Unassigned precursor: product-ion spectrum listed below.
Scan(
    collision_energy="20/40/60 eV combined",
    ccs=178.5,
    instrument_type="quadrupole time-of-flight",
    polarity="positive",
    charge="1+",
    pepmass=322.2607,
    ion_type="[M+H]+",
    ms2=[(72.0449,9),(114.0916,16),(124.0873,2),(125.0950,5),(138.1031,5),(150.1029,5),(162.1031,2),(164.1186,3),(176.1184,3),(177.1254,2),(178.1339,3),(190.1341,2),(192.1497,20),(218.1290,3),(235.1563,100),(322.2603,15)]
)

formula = C17H31N5O
smiles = CCN(C(=O)N1CCC(Cc2n[nH]c(C(C)C)n2)CC1)C(C)C
name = N-ethyl-N-(propan-2-yl)-4-{[5-(propan-2-yl)-1H-1,2,4-triazol-3-yl]methyl}piperidine-1-carboxamide
